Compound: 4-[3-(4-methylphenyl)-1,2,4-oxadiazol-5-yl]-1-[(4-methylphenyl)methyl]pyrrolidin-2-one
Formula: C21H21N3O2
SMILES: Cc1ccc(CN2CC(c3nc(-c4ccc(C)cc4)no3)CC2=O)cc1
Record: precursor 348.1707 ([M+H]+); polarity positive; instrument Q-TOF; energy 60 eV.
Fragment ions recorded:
strong (>30%): 105.0707
medium (5-30%): 77.0399 79.0556 103.0555
CCS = 188.7
